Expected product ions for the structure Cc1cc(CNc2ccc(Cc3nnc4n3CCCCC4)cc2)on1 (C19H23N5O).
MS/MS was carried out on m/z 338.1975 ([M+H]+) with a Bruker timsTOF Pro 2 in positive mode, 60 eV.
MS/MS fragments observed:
[68.0493,14],
[91.0551,11],
[93.0577,16],
[96.0447,100],
[96.0561,13],
[97.0633,13],
[106.0655,92],
[118.0655,45],
[131.0610,11],
[138.1024,10],
[150.1029,23],
[188.1053,12],
[200.1079,10],
[213.1132,13],
[214.1330,15],
[227.1389,17],
[241.1455,29],
[242.1521,21],
[255.1599,17]
